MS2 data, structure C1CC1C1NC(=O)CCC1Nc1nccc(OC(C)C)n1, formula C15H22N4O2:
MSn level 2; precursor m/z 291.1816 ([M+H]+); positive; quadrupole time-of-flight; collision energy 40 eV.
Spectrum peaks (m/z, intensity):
s (over 30%): 112.0512 [C4H6N3O+], 138.0922 [C8H12NO+], 150.0670 [C7H8N3O+], 204.1140 [C11H14N3O+], 232.1091 [C12H14N3O2+]. m (5 to 30%): 77.0395 [C6H5+], 91.0550 [C7H7+], 93.0707 [C7H9+], 95.0250 [C4H3N2O+], 110.0970 [C7H12N+], 162.0669 [C8H8N3O+], 178.0616 [C8H8N3O2+], 188.0829 [C10H10N3O+], 190.0979 [C10H12N3O+], 214.0987 [C12H12N3O+].
CCS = 176.1
